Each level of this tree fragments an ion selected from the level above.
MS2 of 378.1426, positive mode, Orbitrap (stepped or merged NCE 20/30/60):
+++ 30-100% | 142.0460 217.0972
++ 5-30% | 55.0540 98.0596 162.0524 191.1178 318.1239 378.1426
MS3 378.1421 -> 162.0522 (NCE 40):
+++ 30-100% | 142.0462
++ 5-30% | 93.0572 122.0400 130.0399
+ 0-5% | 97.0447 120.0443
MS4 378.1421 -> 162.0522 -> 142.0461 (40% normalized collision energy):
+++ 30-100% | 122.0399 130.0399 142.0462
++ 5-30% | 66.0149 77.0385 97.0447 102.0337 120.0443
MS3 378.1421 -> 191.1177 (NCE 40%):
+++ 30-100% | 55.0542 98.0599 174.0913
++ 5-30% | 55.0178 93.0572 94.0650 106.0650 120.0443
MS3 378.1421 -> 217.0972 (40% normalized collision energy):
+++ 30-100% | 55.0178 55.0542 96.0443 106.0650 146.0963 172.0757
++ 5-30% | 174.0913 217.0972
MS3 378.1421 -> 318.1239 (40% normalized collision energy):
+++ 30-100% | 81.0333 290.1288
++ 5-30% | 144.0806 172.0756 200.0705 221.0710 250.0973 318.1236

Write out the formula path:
C19H19F3N3O2+ -(C12H12N2O2)-> C7H7F3N+ -(FH)-> C7H6F2N+
C19H19F3N3O2+ -(C8H4F3NO)-> C11H15N2O+
C19H19F3N3O2+ -(C7H6F3N)-> C12H13N2O2+
C19H19F3N3O2+ -(F3H3)-> C19H16N3O2+
adduct: [M+H]+
formula: C19H18F3N3O2
smiles: O=C(NCC1CC(=O)N(c2ccccc2)C1)Nc1ccccc1C(F)(F)F
